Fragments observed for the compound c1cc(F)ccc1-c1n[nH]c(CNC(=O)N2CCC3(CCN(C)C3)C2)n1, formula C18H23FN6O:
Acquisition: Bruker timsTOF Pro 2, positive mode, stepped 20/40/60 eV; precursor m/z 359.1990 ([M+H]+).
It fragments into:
141.1391 100 C8H17N2+
359.2002 90 C18H24FN6O+
219.0686 60 C10H8FN4O+
167.1185 56 C9H15N2O+
176.0624 49 C9H7FN3+
122.0406 25
96.0813 12 C6H10N+
CCS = 255.0
